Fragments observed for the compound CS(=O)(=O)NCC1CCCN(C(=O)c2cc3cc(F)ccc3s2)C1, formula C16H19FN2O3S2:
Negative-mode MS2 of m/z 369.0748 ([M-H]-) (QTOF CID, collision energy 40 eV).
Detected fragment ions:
78.987 32 CH3O2S-
93.998 61 CH4NO2S-
151.003 999 C8H4FS-
369.075 49 C16H18FN2O3S2-
Collision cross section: 181.9
